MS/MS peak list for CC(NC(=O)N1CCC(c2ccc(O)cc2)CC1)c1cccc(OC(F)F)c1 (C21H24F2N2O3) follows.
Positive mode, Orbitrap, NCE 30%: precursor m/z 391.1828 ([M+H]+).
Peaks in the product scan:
(84.0805,0.55) C5H10N+ | (149.0232,0.45) | (171.0616,0.47) C9H9F2O+ | (178.1226,1.00) C11H16NO+ | (204.1019,0.31) C12H14NO2+ | (221.1286,0.60) C12H17N2O2+ | (226.0535,0.19) | (280.1696,0.15)
